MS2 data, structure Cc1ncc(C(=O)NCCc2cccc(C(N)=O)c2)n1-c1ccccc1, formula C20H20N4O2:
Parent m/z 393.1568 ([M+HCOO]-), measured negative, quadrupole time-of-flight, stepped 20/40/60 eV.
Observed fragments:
81.0450  37 / 92.0502  4 / 200.0832  100 / 347.1521  75
